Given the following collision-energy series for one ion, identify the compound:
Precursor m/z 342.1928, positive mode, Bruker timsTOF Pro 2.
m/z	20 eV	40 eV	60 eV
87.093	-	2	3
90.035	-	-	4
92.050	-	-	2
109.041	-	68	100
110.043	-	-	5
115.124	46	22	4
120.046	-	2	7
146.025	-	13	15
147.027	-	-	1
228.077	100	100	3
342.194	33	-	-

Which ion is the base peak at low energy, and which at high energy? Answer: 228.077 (C12H10N3O2+) and 109.041 (C5H5N2O+), respectively.
{"adduct": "[M+H]+", "fragments": "228.077 C12H10N3O2+; 146.025 C8H4NO2+; 115.124 C6H15N2+; 109.041 C5H5N2O+", "formula": "C18H23N5O2", "smiles": "N(C(=O)c1cc(C)n[nH]1)c1ccccc1C(=O)N1CCCN(C)CC1"}
